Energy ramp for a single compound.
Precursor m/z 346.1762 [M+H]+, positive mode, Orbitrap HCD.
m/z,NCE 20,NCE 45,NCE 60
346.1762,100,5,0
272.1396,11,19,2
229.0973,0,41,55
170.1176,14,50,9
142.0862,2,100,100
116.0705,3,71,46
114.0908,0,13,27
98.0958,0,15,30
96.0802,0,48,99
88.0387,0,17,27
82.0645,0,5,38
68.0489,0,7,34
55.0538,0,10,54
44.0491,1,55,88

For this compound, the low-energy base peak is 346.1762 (C18H24N3O4+) and the high-energy base peak is 142.0862 (C7H12NO2+).
1. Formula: C18H23N3O4
2. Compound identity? ethyl 2-(4-(2,4-dioxo-3-phenylimidazolidin-1-yl)piperidin-1-yl)acetate
3. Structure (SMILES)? CCOC(=O)CN1CCC(N2CC(=O)N(c3ccccc3)C2=O)CC1
